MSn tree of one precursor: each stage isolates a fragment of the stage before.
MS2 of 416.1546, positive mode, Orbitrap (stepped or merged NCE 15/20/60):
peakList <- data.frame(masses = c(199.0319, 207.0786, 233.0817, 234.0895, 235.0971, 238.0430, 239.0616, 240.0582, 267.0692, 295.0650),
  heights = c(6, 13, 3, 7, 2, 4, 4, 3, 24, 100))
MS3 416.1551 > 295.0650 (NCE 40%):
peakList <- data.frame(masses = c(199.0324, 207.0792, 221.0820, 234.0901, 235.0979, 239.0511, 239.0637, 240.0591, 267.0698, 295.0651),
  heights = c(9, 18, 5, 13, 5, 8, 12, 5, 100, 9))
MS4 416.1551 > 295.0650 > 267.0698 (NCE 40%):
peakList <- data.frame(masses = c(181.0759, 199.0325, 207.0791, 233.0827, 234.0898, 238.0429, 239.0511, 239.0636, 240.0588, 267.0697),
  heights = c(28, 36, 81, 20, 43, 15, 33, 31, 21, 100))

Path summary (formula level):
C23H22N5OS+ -(C8H11N)-> C15H11N4OS+ -(CO)-> C14H11N4S+
Q: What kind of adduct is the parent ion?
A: [M+H]+
Q: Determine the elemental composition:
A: C23H21N5OS
Q: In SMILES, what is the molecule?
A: Cc1ccc(NC(=O)CSc2ccc(-c3ccc(-n4cccn4)cc3)nn2)c(C)c1
